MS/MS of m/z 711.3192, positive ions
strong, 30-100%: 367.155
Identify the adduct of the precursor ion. [2M+Na]+
What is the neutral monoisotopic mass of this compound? 344.1649
Elemental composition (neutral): C18H21FN4O2
Instrument: Bruker timsTOF Pro 2
Energy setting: 20 eV
CCS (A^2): 272.4
